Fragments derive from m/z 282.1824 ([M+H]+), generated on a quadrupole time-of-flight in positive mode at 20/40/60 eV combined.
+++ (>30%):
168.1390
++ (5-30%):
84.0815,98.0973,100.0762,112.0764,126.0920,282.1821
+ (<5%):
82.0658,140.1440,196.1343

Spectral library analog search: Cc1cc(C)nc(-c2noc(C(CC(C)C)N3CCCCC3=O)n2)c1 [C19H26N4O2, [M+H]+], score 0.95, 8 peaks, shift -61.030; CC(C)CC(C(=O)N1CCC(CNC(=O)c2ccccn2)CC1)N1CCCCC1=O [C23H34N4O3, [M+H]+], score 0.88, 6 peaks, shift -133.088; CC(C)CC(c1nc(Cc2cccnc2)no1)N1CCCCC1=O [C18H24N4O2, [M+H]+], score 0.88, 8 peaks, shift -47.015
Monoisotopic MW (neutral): 281.1739
Possible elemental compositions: C14H23N3O3 (+4.2 ppm), C12H20FN7 (-4.6 ppm), C14H23F4N (-5.5 ppm), C9H24ClN7O (+7.2 ppm), C8H24N7O2P (+7.9 ppm); 11 CHNOPSFCl formulas within 10 ppm
Chemical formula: C14H23N3O3
Product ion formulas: 168.1390 C10H18NO+, 112.0764 C6H10NO+, 100.0762 C5H10NO+, 98.0973 C6H12N+, 84.0815 C5H10N+
Identify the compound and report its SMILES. C(C(C)C)C(c1nc(COC)no1)N1CCCCC1=O
